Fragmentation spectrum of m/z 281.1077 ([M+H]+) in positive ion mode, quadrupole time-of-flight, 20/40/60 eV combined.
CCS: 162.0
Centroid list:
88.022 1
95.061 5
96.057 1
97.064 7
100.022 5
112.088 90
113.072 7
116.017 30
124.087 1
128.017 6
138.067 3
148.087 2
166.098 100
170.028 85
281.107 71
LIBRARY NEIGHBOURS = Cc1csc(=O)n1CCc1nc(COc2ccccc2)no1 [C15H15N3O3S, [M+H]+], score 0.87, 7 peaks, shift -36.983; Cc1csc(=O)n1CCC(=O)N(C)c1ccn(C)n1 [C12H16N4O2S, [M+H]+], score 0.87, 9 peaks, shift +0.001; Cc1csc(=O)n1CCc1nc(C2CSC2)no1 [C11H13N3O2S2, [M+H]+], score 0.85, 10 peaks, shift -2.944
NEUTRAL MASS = 280.0994
FORMULA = C12H16N4O2S
PRECURSOR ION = C12H17N4O2S+
FRAGMENTS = 170.028 C7H8NO2S+; 166.098 C8H12N3O+; 128.017 C5H6NOS+; 116.017 C4H6NOS+; 112.088 C5H10N3+; 100.022 C4H6NS+; 95.061 C5H7N2+
SMILES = C(Cn1c(C)csc1=O)C(=O)Nc1cc(C)nn1C
NAME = N-(1,3-dimethyl-1H-pyrazol-5-yl)-3-(4-methyl-2-oxo-2,3-dihydro-1,3-thiazol-3-yl)propanamide
